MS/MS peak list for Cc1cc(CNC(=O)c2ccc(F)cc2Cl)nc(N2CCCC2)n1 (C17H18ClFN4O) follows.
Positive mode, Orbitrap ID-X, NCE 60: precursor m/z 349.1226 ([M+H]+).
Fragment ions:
abundant (over 30%) at m/z 156.985 [C7H3ClFO+].
less abundant (5 to 30%) at m/z 70.065 [C4H8N+], 176.118 [C10H14N3+], 192.137 [C10H16N4+].
